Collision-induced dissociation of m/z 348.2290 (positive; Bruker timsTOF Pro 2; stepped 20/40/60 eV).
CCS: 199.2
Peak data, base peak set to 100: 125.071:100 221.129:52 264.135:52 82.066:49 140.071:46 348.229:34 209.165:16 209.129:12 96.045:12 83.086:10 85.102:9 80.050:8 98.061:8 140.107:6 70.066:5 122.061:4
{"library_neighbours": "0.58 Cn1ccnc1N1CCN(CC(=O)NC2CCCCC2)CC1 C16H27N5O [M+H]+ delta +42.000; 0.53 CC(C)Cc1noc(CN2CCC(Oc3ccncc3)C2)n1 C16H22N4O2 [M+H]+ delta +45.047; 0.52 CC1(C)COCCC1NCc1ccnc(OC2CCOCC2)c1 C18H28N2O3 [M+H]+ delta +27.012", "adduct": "[M+H]+", "neutral_mass": "347.2209", "formula": "C19H29N3O3", "fragments": "264.135 C13H18N3O3+; 221.129 C12H17N2O2+; 140.071 C7H10NO2+; 125.071 C6H9N2O+; 82.066 C5H8N+", "smiles": "C=C(C)C(C)(C)C(=O)N1CC2C(C1)C2NC(=O)CC(=O)NCC1CC1"}
